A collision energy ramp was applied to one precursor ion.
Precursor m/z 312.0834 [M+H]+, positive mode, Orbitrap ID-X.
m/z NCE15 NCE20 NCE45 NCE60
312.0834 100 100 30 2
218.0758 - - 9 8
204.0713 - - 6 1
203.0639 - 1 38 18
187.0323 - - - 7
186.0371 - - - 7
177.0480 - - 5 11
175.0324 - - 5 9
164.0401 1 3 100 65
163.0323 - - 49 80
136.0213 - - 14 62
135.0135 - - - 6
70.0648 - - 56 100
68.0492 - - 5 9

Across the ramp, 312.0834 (C13H18N3O2S2+) is the base peak at the low end and 70.0648 (C4H8N+) at the high end.
{"formula": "C13H17N3O2S2", "smiles": "CN(C1CCN(c2nc3ccccc3s2)C1)S(C)(=O)=O", "name": "N-[1-(1,3-benzothiazol-2-yl)pyrrolidin-3-yl]-N-methylmethanesulfonamide"}
